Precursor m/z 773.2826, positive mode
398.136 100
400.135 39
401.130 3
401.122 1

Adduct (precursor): [2M+Na]+
Neutral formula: C18H22ClN5O2
Which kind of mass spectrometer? Bruker timsTOF Pro 2
CE: 20 eV
CCS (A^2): 261.7
